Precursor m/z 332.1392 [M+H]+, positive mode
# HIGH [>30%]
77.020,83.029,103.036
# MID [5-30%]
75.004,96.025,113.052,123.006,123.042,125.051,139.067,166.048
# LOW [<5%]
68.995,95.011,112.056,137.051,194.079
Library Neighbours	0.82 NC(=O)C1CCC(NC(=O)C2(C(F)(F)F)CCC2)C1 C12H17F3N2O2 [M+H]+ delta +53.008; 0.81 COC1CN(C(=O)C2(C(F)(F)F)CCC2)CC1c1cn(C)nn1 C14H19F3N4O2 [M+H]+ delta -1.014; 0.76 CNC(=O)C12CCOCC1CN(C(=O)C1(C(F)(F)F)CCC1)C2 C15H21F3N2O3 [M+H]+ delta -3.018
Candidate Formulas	C11H19FN7O2P (-0.8 ppm), C15H17F4N3O (+3.5 ppm), C8H20F2N7O3P (-4.2 ppm), C9H25N5O4S2 (-8.7 ppm); 55 CHNOPSFCl formulas within 10 ppm
Formula	C15H17F4N3O
Precursor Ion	C15H18F4N3O+
Smiles	O=C(N1CCN(c2ccc(F)cn2)CC1)C1(C(F)(F)F)CCC1
Instrument	Bruker timsTOF Pro 2
Collision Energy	60 eV
Ccs	162.7
